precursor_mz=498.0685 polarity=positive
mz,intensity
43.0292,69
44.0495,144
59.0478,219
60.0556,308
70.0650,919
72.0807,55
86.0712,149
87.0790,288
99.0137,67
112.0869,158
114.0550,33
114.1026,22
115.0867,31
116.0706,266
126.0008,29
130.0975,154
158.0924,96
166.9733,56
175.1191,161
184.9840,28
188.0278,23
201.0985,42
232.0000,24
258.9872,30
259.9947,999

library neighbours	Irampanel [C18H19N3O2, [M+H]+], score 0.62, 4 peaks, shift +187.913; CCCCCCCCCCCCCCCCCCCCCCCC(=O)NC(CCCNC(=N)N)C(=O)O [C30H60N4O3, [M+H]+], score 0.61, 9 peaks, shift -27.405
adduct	[M+H]+
formula	C17H19N7O5S3
rdbe	12
class	Amino acids, peptides, and analogues
groups	carboxylic acid; amide; sulfonamide; guanidine; benzene ring; thiophene
smiles	NC(N)=NCCCC(NC(=O)c1sccc1NS(=O)(=O)c1cccc2nsnc12)C(=O)O
instrument	Orbitrap ID-X
collision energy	60% (normalized)
